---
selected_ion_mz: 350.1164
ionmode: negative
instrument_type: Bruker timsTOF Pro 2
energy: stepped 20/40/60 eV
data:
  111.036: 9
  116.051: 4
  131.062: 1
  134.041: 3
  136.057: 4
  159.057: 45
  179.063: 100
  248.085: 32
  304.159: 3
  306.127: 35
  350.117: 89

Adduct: [M-H]-
Neutral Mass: 351.1230
Precursor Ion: C16H17FN3O5-
Fragments: 306.127 C15H17FN3O3-, 248.085 C12H11FN3O2-, 179.063 C9H8FN2O-, 159.057 C9H7N2O-, 116.051 C8H6N-
Formula: C16H18FN3O5
Smiles: O=C(O)CC1COCCN1C(=O)c1cc(N2CCNC2=O)ccc1F
